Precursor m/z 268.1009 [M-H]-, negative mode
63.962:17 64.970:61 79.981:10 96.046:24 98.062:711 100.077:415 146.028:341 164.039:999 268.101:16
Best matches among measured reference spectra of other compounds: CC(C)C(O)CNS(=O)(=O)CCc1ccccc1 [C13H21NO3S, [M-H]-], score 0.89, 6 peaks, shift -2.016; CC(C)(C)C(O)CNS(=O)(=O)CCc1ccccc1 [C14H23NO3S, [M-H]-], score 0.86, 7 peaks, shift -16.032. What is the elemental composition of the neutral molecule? C13H19NO3S. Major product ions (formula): 164.039 C5H10NO3S-; 100.077 C5H10NO-; 98.062 C5H8NO-. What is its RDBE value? 5. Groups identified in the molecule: alcohol, sulfonamide, benzene ring. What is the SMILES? O=S(=O)(CCc1ccccc1)NC1CCCC1O. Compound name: N-(2-hydroxycyclopentyl)-2-phenylethane-1-sulfonamide. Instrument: Bruker timsTOF Pro 2. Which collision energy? 20/40/60 eV combined. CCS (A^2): 164.4.
